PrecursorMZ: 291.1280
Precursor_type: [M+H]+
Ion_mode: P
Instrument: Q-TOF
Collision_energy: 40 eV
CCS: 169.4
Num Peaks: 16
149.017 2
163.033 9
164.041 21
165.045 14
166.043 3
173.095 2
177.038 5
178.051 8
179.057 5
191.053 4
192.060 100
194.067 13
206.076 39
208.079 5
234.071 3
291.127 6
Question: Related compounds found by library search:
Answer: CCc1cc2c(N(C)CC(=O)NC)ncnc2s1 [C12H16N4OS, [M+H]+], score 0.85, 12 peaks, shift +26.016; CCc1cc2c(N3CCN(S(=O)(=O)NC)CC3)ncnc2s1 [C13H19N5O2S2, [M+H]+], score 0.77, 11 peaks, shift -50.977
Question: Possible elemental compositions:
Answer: C6H20ClFN8S (+1.0 ppm), C11H19FN4O2S (-1.9 ppm), C14H18N4OS (+2.0 ppm), C12H20FN2O3P (+4.0 ppm), C16H16F2N2O (-8.1 ppm); 29 CHNOPSFCl formulas within 10 ppm
Question: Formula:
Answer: C14H18N4OS
Question: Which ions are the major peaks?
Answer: 206.076 C10H12N3S+, 192.060 C9H10N3S+, 166.043 C7H8N3S+, 164.041 C8H8N2S+, 163.033 C8H7N2S+
Question: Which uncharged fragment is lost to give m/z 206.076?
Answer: C4H7NO
Question: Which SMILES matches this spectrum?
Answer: CCc1cc2c(N(C)CC(=O)NC3CC3)ncnc2s1
Question: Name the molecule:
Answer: N-cyclopropyl-2-({6-ethylthieno[2,3-d]pyrimidin-4-yl}(methyl)amino)acetamide
